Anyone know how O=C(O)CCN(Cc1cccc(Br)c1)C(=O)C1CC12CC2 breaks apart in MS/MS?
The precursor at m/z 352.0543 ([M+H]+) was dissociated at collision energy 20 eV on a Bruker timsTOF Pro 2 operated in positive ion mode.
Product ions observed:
strong (above 30% of base peak): 168.9656 [C7H6Br+]	258.0128 [C10H13BrNO2+]	352.0545 [C16H19BrNO3+]
medium (5-30%): 95.0496 [C6H7O+]	197.9919 [C8H9BrN+]	264.0389 [C13H15BrN+]	292.0333 [C14H15BrNO+]	334.0441 [C16H17BrNO2+]
CCS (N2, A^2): 171.8
